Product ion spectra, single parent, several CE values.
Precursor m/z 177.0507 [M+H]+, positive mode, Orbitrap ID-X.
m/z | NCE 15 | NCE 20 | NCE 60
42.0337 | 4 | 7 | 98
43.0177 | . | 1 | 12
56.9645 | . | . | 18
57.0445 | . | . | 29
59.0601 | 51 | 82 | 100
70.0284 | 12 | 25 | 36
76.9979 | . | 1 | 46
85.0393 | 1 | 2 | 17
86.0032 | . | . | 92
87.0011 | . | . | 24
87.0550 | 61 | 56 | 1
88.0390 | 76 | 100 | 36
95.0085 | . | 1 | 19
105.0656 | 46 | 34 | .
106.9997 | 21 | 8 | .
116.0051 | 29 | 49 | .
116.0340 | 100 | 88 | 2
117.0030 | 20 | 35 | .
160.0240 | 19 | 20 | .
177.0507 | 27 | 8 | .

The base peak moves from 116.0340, C4H6NO3+, at the lowest energy to 59.0601, C2H7N2+, at the highest.
- Based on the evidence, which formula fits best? C5H8N2O5
- Which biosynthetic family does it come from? Amino acids and Peptides; Small peptides
- What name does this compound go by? Dencichin
- Structure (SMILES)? NC(CNC(=O)C(=O)O)C(=O)O
- Dominant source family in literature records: Fabaceae
